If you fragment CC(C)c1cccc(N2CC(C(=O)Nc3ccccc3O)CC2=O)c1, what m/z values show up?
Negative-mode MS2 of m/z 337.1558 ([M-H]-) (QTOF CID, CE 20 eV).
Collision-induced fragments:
Tall: 190.050 [C10H8NO3-] 202.050 [C11H8NO3-] 337.154 [C20H21N2O3-]. Medium: 108.045 [C6H6NO-] 158.060 [C10H8NO-] 228.104 [C14H14NO2-]. Short: 118.028 [C7H4NO-].
